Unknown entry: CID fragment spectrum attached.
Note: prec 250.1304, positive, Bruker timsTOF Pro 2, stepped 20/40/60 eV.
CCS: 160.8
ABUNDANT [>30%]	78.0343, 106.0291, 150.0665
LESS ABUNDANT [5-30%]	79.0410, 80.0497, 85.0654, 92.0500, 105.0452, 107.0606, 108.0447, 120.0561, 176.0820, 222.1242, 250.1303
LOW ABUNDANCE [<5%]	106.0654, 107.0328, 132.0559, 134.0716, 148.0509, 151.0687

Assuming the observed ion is [M+H]+, M is 250.1304 - 1.0073 = 249.1231 Da.
Exam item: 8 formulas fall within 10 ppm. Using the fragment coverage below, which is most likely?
C11H15N5O2 +2.2 ppm, 93%
C8H16FN5O3 -2.4 ppm, 6%
C9H20N3O3P -4.4 ppm, 41%
C6H16ClN9 +5.6 ppm, 19%
Formula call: C11H15N5O2 | +2.2 ppm | RDBE 7
With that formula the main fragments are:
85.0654 C5H9O+, loss of C6H7N5O
80.0497 C5H6N+, loss of C6H10N4O2
78.0343 C5H4N+, loss of C6H12N4O2
Rough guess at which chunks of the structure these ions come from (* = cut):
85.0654 *CC(*)COCC
80.0497 *c1ccccn1
78.0343 *c1ccccn1
Final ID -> n1nc(-c2ccccn2)n(CC(O)COCC)n1 | C11H15N5O2
